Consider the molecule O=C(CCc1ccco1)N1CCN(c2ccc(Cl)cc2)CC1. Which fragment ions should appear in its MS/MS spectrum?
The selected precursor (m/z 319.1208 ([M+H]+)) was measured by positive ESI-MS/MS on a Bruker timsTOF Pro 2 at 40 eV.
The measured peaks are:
peak_mz = 81.0342 118.0658 119.0738 132.0818 140.0272 145.0892 154.0428 162.1163 166.0423 180.0585 195.0694 197.0850
I = 44 5 23 2 2 3 76 4 2 6 11 100
